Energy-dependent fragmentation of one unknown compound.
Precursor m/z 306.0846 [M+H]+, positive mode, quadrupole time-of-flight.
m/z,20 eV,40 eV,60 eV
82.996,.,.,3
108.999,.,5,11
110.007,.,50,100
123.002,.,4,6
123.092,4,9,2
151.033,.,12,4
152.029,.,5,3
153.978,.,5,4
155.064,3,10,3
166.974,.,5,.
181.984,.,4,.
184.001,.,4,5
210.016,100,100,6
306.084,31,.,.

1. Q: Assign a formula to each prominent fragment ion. 210.016 C8H8N3S2+
2. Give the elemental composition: C13H15N5S2
3. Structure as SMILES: Cc1cc(C)n(CCSc2nnc(-c3cccs3)[nH]2)n1
